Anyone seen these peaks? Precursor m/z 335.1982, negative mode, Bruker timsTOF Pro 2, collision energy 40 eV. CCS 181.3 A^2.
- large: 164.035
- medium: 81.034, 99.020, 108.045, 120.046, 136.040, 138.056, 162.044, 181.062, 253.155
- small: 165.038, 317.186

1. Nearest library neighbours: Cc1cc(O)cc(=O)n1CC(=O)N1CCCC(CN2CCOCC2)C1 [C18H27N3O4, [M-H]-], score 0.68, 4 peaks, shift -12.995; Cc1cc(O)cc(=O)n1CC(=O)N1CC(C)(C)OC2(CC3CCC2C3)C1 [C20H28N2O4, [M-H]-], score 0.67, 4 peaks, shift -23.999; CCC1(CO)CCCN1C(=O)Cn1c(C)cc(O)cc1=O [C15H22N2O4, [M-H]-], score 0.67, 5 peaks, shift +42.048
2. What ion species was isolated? [M-H]-
3. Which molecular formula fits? C18H28N2O4
4. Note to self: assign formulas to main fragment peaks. 181.062 C8H9N2O3-; 164.035 C8H6NO3-; 162.044 C8H6N2O2-; 99.020 C3H3N2O2-; 81.034 C5H5O-
5. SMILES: Cc1occc1C(=O)NCC(=O)NC1(CO)CC(C)CC(C)(C)C1
